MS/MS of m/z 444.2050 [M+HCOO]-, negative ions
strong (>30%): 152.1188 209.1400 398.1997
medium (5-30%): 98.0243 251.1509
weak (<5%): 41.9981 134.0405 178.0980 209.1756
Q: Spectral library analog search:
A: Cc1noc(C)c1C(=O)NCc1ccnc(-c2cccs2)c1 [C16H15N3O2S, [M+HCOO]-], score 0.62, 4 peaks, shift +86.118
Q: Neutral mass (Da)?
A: 399.2071
Q: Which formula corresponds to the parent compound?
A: C21H26FN5O2
Q: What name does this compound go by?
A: N-[3-(2,2-dimethylpropyl)-1H-pyrazol-5-yl]-2-acetamido-3-(6-fluoro-1H-indol-3-yl)propanamide
Q: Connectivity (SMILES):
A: C(c1c[nH]c2cc(F)ccc12)C(NC(C)=O)C(=O)Nc1cc(CC(C)(C)C)[nH]n1
Q: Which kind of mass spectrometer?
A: Orbitrap ID-X, MSn scans merged into one pseudo-MS2
Q: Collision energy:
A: stepped or merged NCE 15/20/40/60
